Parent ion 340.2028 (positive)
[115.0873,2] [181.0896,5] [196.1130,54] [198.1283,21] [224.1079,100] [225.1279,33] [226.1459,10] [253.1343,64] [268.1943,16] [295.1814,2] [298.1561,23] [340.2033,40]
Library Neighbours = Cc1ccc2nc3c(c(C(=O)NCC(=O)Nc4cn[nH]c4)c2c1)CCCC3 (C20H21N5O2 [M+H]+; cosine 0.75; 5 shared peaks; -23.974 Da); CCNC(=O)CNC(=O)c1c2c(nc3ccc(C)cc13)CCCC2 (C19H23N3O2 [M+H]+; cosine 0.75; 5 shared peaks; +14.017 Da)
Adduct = [M+H]+
Candidate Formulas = C12H27ClFN7O (+1.6 ppm), C18H30NO3P (-2.4 ppm), C20H25N3O2 (+2.5 ppm), C16H31ClFNO3 (-6.3 ppm), C13H30N3O5P (+9.5 ppm); 29 CHNOPSFCl formulas within 10 ppm
Formula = C20H25N3O2
Fragments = 298.1561 C17H20N3O2+; 268.1943 C18H24N2+; 253.1343 C16H17N2O+; 226.1459 C15H18N2+; 224.1079 C15H14NO+; 198.1283 C14H16N+; 196.1130 C14H14N+; 181.0896 C13H11N+
Rdbe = 10
Smiles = Cc1ccc2nc3c(c(C(=O)N(CC(N)=O)C(C)C)c2c1)CCCC3
Name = 2-[1-(7-methyl-1,2,3,4-tetrahydroacridin-9-yl)-N-(propan-2-yl)formamido]acetamide
Instrument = Bruker timsTOF Pro 2
Collision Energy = 40 eV
Ccs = 179.7
